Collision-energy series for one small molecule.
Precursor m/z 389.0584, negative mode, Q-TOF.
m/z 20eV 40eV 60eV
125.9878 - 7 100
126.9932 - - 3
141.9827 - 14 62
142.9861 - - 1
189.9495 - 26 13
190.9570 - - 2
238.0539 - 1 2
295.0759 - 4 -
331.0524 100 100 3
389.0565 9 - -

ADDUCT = [M-H]-
FRAGMENTS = 331.0524 C13H16ClN2O4S-, 189.9495 C6H3ClO3S-
FORMULA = C15H19ClN2O6S
SMILES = CNC(=O)C1CCCN(S(=O)(=O)c2ccc(OCC(=O)O)c(Cl)c2)C1
